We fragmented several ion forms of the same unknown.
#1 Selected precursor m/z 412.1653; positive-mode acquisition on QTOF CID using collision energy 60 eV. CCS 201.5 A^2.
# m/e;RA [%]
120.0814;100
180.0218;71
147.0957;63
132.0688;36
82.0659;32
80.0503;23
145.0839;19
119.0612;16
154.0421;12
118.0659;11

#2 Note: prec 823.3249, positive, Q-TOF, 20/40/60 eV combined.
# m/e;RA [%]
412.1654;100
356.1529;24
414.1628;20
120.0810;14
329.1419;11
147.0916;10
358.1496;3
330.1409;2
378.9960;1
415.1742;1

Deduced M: 411.1580 from 412.1653 as [M+H]+, 411.1588 from 823.3249 as [2M+H]+.
{"formula": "C20H22ClN7O", "fragments": "from the [2M+H]+ precursor, 412.1654 C20H23ClN7O+, 147.0916 C9H11N2+, 120.0810 C8H10N+", "smiles": "Cc1c(Cl)ccc2c1N(C(=O)C1CCN(c3ccc4nnnn4n3)CC1)CCC2"}
